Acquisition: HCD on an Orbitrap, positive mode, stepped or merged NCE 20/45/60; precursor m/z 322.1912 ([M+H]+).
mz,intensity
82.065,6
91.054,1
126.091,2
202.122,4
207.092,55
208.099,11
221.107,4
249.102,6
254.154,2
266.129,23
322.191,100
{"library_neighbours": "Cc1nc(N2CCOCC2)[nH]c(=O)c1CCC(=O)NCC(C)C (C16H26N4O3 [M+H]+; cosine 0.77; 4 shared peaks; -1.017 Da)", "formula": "C20H23N3O", "fragments": "266.129 C16H16N3O+; 249.102 C16H13N2O+; 221.107 C15H13N2+; 208.099 C14H12N2+; 207.092 C14H11N2+; 82.065 C5H8N+", "smiles": "CC(C)(C)NC(=O)CCc1ccc2nc(-c3ccccc3)[nH]c2c1"}
